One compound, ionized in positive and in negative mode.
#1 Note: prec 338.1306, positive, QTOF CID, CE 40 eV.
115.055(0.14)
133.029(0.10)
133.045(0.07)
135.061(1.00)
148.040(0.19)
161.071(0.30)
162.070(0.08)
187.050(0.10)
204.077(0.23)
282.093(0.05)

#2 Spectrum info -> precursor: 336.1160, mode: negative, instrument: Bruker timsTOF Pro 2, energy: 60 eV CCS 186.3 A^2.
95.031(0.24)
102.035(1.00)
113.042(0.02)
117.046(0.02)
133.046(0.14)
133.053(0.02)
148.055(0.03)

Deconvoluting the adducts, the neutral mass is 337.1233 from 338.1306 as [M+H]+, 337.1233 from 336.1160 as [M-H]-.
What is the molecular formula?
C19H16FN3O2
For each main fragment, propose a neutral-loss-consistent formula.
from the [M+H]+ precursor, 204.077 C10H10N3O2+; 187.050 C10H7N2O2+; 161.071 C9H9N2O+; 135.061 C9H8F+; 115.055 C9H7+
SMILES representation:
Cc1nnc(-c2cccc(C(=O)NC3CCc4ccc(F)cc43)c2)o1
